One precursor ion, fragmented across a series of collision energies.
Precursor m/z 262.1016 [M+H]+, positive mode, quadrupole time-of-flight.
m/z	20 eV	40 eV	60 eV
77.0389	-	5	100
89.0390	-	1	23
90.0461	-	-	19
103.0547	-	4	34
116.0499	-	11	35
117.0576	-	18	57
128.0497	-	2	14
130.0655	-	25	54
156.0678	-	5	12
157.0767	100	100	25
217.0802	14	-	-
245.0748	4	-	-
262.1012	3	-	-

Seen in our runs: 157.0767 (C10H9N2+) tops the low-energy scan, 77.0389 (C6H5+) tops the high-energy scan.
{"fragments": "217.0802 C12H13N2S+, 157.0767 C10H9N2+, 156.0678 C10H8N2+, 128.0497 C9H6N+, 77.0389 C6H5+", "formula": "C13H15N3OS", "smiles": "CC(SCc1ccn(-c2ccccc2)n1)C(N)=O"}
